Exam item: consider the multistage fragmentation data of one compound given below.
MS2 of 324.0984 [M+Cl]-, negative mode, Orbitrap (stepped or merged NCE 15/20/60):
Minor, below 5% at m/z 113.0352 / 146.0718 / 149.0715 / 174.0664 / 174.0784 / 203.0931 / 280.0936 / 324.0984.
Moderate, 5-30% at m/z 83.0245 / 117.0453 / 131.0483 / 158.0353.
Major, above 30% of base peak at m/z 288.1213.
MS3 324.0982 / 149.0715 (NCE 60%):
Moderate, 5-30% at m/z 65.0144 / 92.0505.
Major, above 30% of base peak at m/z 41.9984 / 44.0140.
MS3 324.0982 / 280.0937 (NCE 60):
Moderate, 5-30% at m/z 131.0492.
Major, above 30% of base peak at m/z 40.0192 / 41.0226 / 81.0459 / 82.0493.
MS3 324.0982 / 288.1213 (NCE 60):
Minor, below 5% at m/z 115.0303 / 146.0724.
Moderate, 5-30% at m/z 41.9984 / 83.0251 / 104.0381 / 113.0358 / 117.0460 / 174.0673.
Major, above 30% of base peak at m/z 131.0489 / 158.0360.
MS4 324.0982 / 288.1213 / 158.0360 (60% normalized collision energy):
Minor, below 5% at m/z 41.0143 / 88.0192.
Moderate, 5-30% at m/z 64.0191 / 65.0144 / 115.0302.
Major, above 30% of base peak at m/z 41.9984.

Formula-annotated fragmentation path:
C12H15ClN7O2-, minus C4H6ClN5O gives C8H9N2O-
C12H15ClN7O2-, minus ClH gives C12H14N7O2-
What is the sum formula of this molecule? C12H15N7O2
Record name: 2-amino-N-({[3-(1-methyl-1H-1,2,3,4-tetrazol-5-yl)phenyl]carbamoyl}methyl)acetamide
Proposed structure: Cn1nnnc1-c1cccc(NC(=O)CNC(=O)CN)c1
